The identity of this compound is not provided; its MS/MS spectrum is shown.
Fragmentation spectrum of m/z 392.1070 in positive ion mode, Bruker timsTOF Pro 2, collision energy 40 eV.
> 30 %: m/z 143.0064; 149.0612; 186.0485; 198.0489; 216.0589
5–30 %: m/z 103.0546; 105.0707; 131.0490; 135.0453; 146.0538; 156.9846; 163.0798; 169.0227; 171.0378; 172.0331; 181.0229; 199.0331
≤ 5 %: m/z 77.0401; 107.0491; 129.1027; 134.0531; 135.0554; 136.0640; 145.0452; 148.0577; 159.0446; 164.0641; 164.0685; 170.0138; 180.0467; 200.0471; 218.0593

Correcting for [M+H]+, the parent compound comes out at 392.1070 - 1.0073 = 391.0997 Da.
Mass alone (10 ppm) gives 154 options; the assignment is C20H19ClFNO4, error +2.7 ppm, RDBE 11.
Assigned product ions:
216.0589 C10H12ClFNO+, loss of C10H8O3
198.0489 C10H10ClFN+, loss of C10H10O4
186.0485 C9H10ClFN+, loss of C11H10O4
163.0798 C10H10FN+, loss of C10H10ClO4
143.0064 C7H5ClF+, loss of C13H15NO4
The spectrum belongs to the C20H19ClFNO4 compound O=C(CCc1ccc(C(=O)O)cc1)NC1CCOC1c1ccc(Cl)c(F)c1.
